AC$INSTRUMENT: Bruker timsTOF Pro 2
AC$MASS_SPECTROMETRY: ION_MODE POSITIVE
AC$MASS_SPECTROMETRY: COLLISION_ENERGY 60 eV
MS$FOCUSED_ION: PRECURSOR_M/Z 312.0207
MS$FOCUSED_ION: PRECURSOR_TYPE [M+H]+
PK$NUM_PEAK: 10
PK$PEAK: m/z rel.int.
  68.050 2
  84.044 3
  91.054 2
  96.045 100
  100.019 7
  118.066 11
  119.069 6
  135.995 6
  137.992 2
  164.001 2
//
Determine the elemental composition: C12H10ClN3O3S
Suggested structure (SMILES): Cc1cnc(CNS(=O)(=O)c2cccc(Cl)c2C#N)o1
